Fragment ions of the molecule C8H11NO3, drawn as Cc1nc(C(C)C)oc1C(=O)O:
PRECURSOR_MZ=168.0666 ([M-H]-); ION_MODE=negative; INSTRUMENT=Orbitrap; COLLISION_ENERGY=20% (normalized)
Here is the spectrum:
DOMINANT (> 30 %): [124.0763 [C7H10NO-]]
INTERMEDIATE (5–30 %): [168.0659 [C8H10NO3-] 83.0498 55.0185]
